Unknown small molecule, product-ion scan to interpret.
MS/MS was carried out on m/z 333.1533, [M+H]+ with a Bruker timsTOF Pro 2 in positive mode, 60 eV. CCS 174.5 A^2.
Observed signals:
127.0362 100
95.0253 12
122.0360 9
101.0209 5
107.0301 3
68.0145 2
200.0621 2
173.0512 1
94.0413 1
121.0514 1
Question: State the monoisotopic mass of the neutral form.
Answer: 332.1449
Question: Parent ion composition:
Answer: C17H19F2N4O+
Question: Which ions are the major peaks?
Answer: 127.0362 C7H5F2+; 122.0360 C5H4N3O+
Question: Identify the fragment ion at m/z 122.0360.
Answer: C5H4N3O+
Question: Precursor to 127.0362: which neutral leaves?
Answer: C10H14N4O
Question: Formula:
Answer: C17H18F2N4O
Question: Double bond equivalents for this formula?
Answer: 10
Question: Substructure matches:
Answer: amide, aniline nitrogen, benzene ring, pyrimidine, aryl fluoride
Question: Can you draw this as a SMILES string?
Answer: Nc1ncncc1C(=O)N(Cc1c(F)cccc1F)C1CCCC1
